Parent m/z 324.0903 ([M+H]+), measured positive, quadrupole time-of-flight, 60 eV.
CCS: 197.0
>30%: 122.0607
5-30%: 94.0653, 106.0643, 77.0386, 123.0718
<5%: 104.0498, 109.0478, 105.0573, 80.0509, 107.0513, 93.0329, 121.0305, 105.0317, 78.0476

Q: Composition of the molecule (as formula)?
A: C15H17NO5S
Q: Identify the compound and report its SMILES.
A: O(C)c1ccc(S(=O)(=O)Nc2ccc(C)c(O)c2)cc1OC
Q: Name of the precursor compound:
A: N-(3-hydroxy-4-methylphenyl)-3,4-dimethoxybenzene-1-sulfonamide
